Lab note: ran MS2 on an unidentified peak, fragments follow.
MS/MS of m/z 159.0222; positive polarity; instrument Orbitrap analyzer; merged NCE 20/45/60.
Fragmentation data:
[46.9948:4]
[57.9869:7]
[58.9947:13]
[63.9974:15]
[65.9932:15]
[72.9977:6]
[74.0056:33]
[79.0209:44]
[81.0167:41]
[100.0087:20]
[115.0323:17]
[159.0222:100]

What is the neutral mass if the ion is [M+H]+? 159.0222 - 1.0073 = 158.0149 Da.
5 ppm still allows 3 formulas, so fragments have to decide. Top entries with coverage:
C5H6N2O2S -0.5 ppm, 74%
C4H8ClFO3 +2.0 ppm, 0%
C3H8FO4P +3.2 ppm, 17%
Best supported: C5H6N2O2S, mass error -0.5 ppm, RDBE 4.
Formulas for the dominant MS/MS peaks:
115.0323 C4H7N2S+, loss of carbon dioxide (CO2)
100.0087 C3H4N2S+, loss of C2H3O2
Q: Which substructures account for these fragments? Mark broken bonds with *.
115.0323 *c1cnc(NC)s1
100.0087 *Nc1ncc(*)s1
Output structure CNc1ncc(C(=O)O)s1, formula C5H6N2O2S.
